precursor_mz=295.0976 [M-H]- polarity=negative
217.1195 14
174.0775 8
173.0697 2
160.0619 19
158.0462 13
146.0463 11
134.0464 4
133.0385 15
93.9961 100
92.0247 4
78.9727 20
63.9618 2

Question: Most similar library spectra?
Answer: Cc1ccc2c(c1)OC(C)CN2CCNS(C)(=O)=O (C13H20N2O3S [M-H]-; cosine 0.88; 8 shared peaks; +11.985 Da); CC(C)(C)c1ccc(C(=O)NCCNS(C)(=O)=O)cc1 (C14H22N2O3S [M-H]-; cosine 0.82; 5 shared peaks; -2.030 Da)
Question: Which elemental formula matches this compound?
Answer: C11H16N6O2S
Question: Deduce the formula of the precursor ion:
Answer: C11H15N6O2S-
Question: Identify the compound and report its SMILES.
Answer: CC1CN(c2ncnc3nc[nH]c23)CCN1S(C)(=O)=O
Question: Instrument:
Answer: Orbitrap ID-X
Question: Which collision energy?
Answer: 60% (normalized)
